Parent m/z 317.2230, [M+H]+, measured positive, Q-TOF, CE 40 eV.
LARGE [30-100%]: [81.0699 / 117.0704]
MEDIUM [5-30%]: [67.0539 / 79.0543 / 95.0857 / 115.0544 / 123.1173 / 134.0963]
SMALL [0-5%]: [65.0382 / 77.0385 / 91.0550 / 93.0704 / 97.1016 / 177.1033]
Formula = C19H28N2O2
Smiles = C(O)CC(C)C1(CNC(=O)NC2Cc3ccccc3C2)CCC1
Name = 1-(2,3-dihydro-1H-inden-2-yl)-3-{[1-(4-hydroxybutan-2-yl)cyclobutyl]methyl}urea
